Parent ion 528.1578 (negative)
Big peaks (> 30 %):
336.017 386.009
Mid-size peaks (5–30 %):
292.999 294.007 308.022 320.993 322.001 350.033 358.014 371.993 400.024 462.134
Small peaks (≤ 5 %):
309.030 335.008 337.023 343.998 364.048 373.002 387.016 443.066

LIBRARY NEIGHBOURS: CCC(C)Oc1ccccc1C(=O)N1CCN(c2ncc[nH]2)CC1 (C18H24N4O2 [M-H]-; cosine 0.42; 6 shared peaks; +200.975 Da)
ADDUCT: [M-H]-
FORMULA: C26H29Cl2N5O3
CLASS: Organoheterocyclic compounds > Quinolines and derivatives > Aminoquinolines and derivatives
SMILES: COc1cc(Nc2c(C#N)cnc3cc(OCCCN4CCN(C)CC4)c(OC)cc23)c(Cl)cc1Cl
NAME: Bosutinib
INSTRUMENT: Orbitrap ID-X
COLLISION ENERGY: 45% (normalized)
